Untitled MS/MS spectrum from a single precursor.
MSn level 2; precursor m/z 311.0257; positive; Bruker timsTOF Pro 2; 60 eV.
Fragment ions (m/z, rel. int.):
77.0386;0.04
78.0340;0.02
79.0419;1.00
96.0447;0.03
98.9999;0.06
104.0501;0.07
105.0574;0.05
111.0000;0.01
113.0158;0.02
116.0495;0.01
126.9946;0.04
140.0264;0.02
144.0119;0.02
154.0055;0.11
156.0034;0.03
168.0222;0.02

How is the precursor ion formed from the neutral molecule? [M+H]+. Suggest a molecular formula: C13H11ClN2O3S. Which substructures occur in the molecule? aniline nitrogen, sulfonamide, benzene ring, pyridine, aryl chloride. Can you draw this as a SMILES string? O=S(=O)(c1cccnc1)N1CCOc2ccc(Cl)cc21.
